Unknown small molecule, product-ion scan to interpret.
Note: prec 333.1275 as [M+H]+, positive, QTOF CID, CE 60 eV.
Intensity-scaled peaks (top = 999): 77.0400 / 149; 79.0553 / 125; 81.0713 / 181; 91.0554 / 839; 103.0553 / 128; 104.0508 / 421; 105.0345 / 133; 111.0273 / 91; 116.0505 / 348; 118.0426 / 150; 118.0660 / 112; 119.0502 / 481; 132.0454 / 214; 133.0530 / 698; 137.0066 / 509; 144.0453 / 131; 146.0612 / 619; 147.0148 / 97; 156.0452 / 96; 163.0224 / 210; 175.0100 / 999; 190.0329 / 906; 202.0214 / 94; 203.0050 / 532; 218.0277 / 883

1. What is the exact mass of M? 332.1195
2. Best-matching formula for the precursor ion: C17H21N2O3S+
3. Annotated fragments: 218.0277 C11H8NO2S+; 190.0329 C10H8NOS+; 175.0100 C9H5NOS+
4. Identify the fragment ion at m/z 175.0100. C9H5NOS+
5. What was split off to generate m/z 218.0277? C6H13NO
6. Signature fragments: 77.0400 = phenyl
7. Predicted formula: C17H20N2O3S
8. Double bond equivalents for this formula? 9
9. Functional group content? amide; alcohol; methoxy; benzene ring; thiazole
10. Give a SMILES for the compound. COc1ccccc1-c1nc(C(=O)NC2(CO)CCCC2)cs1
11. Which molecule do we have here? N-[1-(hydroxymethyl)cyclopentyl]-2-(2-methoxyphenyl)-1,3-thiazole-4-carboxamide
